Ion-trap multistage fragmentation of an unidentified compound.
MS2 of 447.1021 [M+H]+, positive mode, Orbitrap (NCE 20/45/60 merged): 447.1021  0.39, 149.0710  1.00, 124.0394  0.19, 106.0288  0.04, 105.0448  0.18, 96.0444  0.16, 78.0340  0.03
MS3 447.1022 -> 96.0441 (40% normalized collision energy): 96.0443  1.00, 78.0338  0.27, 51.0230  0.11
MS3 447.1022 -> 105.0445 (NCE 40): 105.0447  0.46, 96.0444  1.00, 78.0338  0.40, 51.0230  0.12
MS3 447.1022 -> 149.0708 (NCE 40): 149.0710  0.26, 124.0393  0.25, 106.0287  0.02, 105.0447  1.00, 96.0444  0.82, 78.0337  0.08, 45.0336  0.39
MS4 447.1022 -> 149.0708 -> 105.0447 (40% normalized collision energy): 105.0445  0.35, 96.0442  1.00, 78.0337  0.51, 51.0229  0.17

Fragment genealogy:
C20H24BrN4O3+ -(C15H18BrN3O2)-> C5H6NO+
C20H24BrN4O3+ -(C14H19BrN2O3)-> C6H5N2+
C20H24BrN4O3+ -(C12H15BrN2O2)-> C8H9N2O+ -(C2H4O)-> C6H5N2+
FORMULA: C20H23BrN4O3
SMILES: c1cc(Br)ccc1OCC(=O)N1CCN(CCNC(=O)c2ccccn2)CC1
